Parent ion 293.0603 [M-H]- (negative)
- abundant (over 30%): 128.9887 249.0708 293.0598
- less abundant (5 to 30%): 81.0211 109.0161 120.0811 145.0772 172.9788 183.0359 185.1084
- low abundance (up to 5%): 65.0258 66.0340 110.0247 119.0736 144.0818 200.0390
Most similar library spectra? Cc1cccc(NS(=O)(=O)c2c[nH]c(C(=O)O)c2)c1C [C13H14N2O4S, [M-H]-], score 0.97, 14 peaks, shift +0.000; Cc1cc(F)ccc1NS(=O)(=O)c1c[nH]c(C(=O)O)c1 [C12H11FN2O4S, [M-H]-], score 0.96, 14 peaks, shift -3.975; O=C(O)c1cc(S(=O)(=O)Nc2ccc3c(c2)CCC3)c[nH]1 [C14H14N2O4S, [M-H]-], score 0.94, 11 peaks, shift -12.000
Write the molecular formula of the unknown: C13H14N2O4S
Fragment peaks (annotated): 249.0708 C12H13N2O2S-, 183.0359 C8H9NO2S-, 172.9788 C5H3NO4S-, 128.9887 C4H3NO2S-, 120.0811 C8H10N-, 109.0161 C5H3NO2-, 66.0340 C4H4N-
Annotated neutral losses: CO2 (carbon dioxide) to 249.0708
Translate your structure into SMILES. c1c(S(=O)(=O)Nc2cc(C)ccc2C)c[nH]c1C(=O)O
Instrument: Bruker timsTOF Pro 2
Energy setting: 20/40/60 eV combined
Collision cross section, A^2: 237.6
